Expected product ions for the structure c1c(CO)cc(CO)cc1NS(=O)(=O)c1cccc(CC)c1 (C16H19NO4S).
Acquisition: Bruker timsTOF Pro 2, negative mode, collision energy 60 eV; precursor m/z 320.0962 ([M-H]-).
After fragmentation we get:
304.065[48] [C15H14NO4S-]
169.033[20] [C8H9O2S-]
152.072[100] [C8H10NO2-]
151.064[46] [C8H9NO2-]
150.055[41] [C8H8NO2-]
149.049[13]
134.061[21] [C8H8NO-]
132.045[17] [C8H6NO-]
122.062[93] [C7H8NO-]
121.066[37] [C8H9O-]
120.082[28] [C8H10N-]
120.045[17] [C7H6NO-]
108.044[16]
106.066[26] [C7H8N-]
106.042[65] [C7H6O-]
105.071[17] [C8H9-]
94.065[12] [C6H8N-]
92.053[23]
92.050[21] [C6H6N-]
63.963[25] [O2S-]
CCS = 177.5
